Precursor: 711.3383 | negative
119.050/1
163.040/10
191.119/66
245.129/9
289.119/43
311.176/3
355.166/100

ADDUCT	[2M-H]-
FORMULA	C20H24N2O4
FRAGMENTS	355.166 C20H23N2O4-; 289.119 C15H17N2O4-; 245.129 C14H17N2O2-; 191.119 C11H15N2O-; 163.040 C9H7O3-
SMILES	CC(C)CNC(=O)c1ccc(NC(=O)C2C3C=CC(C3)C2C(=O)O)cc1
INSTRUMENT	Bruker timsTOF Pro 2
COLLISION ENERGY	40 eV
CCS	262.4
